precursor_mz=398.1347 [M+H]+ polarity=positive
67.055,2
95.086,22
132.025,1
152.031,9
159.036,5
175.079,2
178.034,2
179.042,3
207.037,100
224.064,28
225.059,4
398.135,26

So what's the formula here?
C18H21F2N3O3S
Functional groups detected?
amide; sulfone; benzene ring; pyrazole; aryl fluoride
Suggested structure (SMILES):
CS(=O)(=O)CC1CCC(NC(=O)c2ccn(-c3ccc(F)cc3F)n2)CC1
MS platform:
Bruker timsTOF Pro 2
CE:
stepped 20/40/60 eV
Collision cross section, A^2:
201.9
